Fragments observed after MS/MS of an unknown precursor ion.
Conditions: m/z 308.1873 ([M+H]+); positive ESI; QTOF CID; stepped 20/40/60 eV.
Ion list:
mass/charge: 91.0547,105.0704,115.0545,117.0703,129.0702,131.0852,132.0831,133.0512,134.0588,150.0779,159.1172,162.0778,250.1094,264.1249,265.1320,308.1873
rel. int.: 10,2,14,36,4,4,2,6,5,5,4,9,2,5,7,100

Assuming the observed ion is [M+H]+, M is 308.1873 - 1.0073 = 307.1800 Da.
We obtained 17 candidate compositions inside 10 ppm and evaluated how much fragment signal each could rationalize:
C18H21N5 +1.1 ppm, 95%
C15H22FN5O -2.7 ppm, 86%
C17H25NO4 +5.4 ppm, 66%
C15H25N5S -9.9 ppm, 82%
The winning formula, C18H21N5, shows a +1.1 ppm deviation and RDBE 11.
Subformula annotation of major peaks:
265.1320 C15H15N5+, loss of C3H7
162.0778 C7H8N5+, loss of C11H14
117.0703 C9H9+, loss of C9H13N5
115.0545 C9H7+, loss of C9H15N5
91.0547 C7H7+, loss of C11H15N5; benzyl/tropylium
Taken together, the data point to 2-{1-methyl-1H-pyrazolo[3,4-d]pyrimidin-4-yl}-1-(propan-2-yl)-1,2,3,4-tetrahydroisoquinoline (C18H21N5; CC(C)C1c2ccccc2CCN1c1ncnc2c1cnn2C).
